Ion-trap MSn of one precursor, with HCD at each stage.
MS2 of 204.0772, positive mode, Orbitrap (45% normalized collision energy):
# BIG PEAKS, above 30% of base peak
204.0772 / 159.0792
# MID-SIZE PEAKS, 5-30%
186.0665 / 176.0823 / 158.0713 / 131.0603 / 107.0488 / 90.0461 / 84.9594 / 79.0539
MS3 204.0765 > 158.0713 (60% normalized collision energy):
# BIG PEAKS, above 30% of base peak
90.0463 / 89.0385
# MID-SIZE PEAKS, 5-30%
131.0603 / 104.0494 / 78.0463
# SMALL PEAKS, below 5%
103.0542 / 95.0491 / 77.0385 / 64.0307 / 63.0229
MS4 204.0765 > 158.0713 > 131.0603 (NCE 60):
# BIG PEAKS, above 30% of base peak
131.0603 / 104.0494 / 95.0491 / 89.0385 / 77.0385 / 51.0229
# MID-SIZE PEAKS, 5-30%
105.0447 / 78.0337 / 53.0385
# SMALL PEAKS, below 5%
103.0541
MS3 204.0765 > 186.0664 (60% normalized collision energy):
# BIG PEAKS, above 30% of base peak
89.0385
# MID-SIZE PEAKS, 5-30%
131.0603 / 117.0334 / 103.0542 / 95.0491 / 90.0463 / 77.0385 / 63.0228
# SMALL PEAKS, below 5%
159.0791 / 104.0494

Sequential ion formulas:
C10H10N3O2+ -(CH2O2)-> C9H8N3+ -(CHN)-> C8H7N2+
C10H10N3O2+ -(H2O)-> C10H8N3O+
1. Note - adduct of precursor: [M+H]+
2. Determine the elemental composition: C10H9N3O2
3. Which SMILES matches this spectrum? O=C(O)Cc1ccc(-n2cnnc2)cc1
